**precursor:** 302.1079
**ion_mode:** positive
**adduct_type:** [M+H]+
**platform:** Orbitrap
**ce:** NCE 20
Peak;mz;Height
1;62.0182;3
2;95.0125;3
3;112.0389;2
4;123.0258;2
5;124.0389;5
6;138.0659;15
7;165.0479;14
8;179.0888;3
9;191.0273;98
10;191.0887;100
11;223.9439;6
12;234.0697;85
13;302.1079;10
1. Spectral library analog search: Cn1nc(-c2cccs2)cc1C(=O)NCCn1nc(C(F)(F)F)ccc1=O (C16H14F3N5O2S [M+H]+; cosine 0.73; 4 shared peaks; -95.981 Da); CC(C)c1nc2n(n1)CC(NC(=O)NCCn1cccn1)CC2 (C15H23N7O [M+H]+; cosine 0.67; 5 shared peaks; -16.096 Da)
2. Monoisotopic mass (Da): 301.0997
3. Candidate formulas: C9H10F3N9 (-1.7 ppm), C14H15N5OS (+3.0 ppm), C10H23NO5S2 (-3.8 ppm); 20 CHNOPSFCl formulas within 5 ppm
4. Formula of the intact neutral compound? C14H15N5OS
5. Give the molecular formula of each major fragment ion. 234.0697 C11H12N3OS+; 191.0273 C9H7N2OS+; 165.0479 C8H9N2S+; 138.0659 C6H8N3O+
6. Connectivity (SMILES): Cc1nc(-n2cccc2)sc1C(=O)NCCn1cccn1
